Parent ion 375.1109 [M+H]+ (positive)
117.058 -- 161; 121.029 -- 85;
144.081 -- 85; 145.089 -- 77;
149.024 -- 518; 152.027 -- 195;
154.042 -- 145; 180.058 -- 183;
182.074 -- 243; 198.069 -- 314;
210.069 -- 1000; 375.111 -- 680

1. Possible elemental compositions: C19H19ClN2O4 (+0.8 ppm), C11H24Cl2N6O2S (-6.0 ppm), C13H17F2N6O3P (-8.4 ppm); 142 CHNOPSFCl formulas within 10 ppm
2. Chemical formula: C19H19ClN2O4
3. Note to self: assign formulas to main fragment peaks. 210.069 C11H13ClNO+, 198.069 C10H13ClNO+, 182.074 C10H13ClN+, 180.058 C10H11ClN+, 154.042 C8H9ClN+, 152.027 C8H7ClN+, 149.024 C8H5O3+, 117.058 C8H7N+
4. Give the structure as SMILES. O=C(O)c1cccc(C(=O)NCc2cc(Cl)ccc2N2CCOCC2)c1
5. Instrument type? Bruker timsTOF Pro 2
6. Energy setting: stepped 20/40/60 eV
7. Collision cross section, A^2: 189.8
